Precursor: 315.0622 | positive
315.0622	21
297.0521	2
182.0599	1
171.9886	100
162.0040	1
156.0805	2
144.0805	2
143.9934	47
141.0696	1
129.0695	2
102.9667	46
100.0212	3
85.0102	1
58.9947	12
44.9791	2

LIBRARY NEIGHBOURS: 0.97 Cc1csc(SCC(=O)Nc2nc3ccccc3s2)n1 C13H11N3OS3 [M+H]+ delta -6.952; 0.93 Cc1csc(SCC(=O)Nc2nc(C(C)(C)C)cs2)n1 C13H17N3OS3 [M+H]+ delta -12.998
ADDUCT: [M+H]+
CANDIDATE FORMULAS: C16H14N2OS2 (+0.5 ppm), C16H6N6O2 (-1.0 ppm), C11H7ClN10 (+1.8 ppm), C13H15O7P (-2.0 ppm), C13H7FN6O3 (-4.6 ppm); 39 CHNOPSFCl formulas within 5 ppm
FORMULA: C16H14N2OS2
PRECURSOR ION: C16H15N2OS2+
SMILES: Cc1csc(SCC(=O)Nc2ccc3ccccc3c2)n1
INSTRUMENT: Orbitrap ID-X
COLLISION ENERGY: stepped or merged NCE 15/20/30/60
